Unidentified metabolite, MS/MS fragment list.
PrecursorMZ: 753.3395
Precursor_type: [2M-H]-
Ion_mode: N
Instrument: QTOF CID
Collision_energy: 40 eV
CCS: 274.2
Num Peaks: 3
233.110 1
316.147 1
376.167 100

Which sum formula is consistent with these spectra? C22H23N3O3
Structure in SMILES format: O=C(O)C1(CNCc2cn(Cc3ccccc3)nc2-c2ccccc2)COC1
